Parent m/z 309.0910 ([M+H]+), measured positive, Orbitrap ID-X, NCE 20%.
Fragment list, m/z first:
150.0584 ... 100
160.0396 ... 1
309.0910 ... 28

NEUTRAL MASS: 308.0831
CANDIDATE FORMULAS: C22H12O2 (0.0 ppm), C14H16N2O4S (+2.1 ppm), C13H18ClFO5 (+3.4 ppm), C15H9FN6O (+5.0 ppm); 35 CHNOPSFCl formulas within 5 ppm
FORMULA: C14H16N2O4S
FRAGMENTS: 150.0584 C5H12NO2S+
SMILES: c1(CC(=O)N2CCC(S(C)(=O)=O)C2)noc2ccccc12
NAME: 2-(1,2-benzoxazol-3-yl)-1-(3-methanesulfonylpyrrolidin-1-yl)ethan-1-one
